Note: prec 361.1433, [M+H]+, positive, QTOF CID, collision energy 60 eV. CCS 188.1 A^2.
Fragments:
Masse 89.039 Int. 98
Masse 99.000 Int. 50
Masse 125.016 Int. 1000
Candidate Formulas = C18H21ClN4O2 (+2.0 ppm), C18H29ClOS2 (+3.3 ppm), C10H25ClN6O4S (+3.8 ppm), C17H25ClO6 (+5.7 ppm), C20H24O4S (-9.7 ppm); 94 CHNOPSFCl formulas within 10 ppm
Formula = C18H21ClN4O2
Fragments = 125.016 C7H6Cl+, 89.039 C7H5+
Smiles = COc1ccc(C(=O)NC2CCN(Cc3ccc(Cl)cc3)CC2)nn1
